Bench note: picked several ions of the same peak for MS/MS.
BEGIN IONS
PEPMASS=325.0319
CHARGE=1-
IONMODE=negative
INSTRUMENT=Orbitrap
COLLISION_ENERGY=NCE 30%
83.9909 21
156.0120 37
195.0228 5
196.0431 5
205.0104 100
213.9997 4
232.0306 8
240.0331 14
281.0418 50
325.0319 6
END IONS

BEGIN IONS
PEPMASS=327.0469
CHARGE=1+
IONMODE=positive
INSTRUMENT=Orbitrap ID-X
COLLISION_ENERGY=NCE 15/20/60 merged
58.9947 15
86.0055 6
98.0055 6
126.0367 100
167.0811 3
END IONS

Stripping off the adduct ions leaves 326.0392 from 325.0319 as [M-H]-; 326.0396 from 327.0469 as [M+H]+.
Q: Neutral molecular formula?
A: C13H14N2O4S2
Q: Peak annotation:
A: from the [M+H]+ precursor, 126.0367 C6H8NS+; 86.0055 C3H4NS+
Q: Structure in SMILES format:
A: CC(C)(NS(=O)(=O)c1cccc(C(=O)O)c1)c1nccs1
